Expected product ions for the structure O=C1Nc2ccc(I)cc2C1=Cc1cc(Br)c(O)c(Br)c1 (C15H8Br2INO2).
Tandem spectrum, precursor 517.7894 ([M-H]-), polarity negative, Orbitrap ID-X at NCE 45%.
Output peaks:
| m/z | rel. int. |
|---|---|
| 78.9187 | 100 |
| 126.9050 | 43 |
| 298.9576 | 6 |
| 314.9521 | 3 |
| 378.8835 | 2 |
| 389.8758 | 13 |
| 390.8833 | 83 |
| 393.8703 | 24 |
| 437.8619 | 11 |
| 438.8691 | 13 |
| 517.7872 | 27 |
